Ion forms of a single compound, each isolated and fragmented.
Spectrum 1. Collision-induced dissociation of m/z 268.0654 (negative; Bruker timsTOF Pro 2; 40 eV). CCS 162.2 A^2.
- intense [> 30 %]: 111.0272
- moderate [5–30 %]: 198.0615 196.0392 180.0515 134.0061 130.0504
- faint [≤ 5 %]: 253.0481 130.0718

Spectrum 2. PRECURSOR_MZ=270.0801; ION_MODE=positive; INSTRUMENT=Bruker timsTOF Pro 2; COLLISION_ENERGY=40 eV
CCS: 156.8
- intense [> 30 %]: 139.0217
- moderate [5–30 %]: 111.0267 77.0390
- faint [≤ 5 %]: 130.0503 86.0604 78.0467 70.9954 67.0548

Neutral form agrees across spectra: 269.0727 from 268.0654 as [M-H]-, 269.0728 from 270.0801 as [M+H]+.
FORMULA: C12H15NO4S
FRAGMENTS: from the [M-H]- precursor, 198.0615 C9H12NO2S-; 180.0515 C9H10NOS-; 130.0504 C5H8NO3-; 111.0272 C6H7S-
SMILES: Cc1cc(C(=O)N2CCOC(C(=O)O)C2)c(C)s1
